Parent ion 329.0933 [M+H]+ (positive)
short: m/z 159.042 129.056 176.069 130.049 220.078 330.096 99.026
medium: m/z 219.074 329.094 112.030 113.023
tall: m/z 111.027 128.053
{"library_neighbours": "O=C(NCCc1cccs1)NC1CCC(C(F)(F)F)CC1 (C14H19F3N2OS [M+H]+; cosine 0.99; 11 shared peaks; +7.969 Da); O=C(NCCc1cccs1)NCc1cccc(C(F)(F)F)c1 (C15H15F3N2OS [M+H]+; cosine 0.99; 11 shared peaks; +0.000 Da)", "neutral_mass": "328.0857", "formula": "C15H15F3N2OS", "fragments": "219.074 C9H10F3N2O+; 128.053 C6H10NS+; 111.027 C6H7S+", "smiles": "O=C(NCCc1cccs1)NCc1ccc(C(F)(F)F)cc1", "instrument": "Bruker timsTOF Pro 2", "collision_energy": "20 eV", "ccs": "170.3"}
